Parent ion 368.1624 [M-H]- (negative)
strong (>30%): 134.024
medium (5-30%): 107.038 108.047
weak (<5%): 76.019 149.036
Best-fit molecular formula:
C20H23N3O4
Fragment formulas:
134.024 C7H4NO2-, 108.047 C6H6NO-, 107.038 C6H5NO-, 76.019 C5H2N-
Substructures:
amide; methoxy; benzene ring; pyridine; piperidine
Connectivity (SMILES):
COc1ccc(C(=O)N2CCC(C(=O)Nc3ccccc3OC)CC2)cn1
Instrument:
Bruker timsTOF Pro 2
Energy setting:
60 eV
Collision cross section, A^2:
197.1
